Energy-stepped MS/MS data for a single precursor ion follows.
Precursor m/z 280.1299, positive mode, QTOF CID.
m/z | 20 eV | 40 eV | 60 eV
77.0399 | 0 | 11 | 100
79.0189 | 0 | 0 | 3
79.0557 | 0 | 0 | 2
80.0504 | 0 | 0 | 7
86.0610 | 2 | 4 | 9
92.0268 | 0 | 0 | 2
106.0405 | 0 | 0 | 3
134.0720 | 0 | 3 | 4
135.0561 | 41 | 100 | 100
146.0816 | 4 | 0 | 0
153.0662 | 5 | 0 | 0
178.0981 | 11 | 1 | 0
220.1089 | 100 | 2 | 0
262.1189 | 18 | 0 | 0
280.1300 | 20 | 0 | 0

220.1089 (C11H14N3O2+) dominates at low energy and 135.0561 (C7H7N2O+) at high energy.
Precursor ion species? [M+H]+
Peak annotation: 262.1189 C13H16N3O3+, 220.1089 C11H14N3O2+, 178.0981 C9H12N3O+, 135.0561 C7H7N2O+
Molecular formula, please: C13H17N3O4
Proposed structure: C1COCC(CC(=O)O)N1C(=O)c1cc(C2CC2)[nH]n1
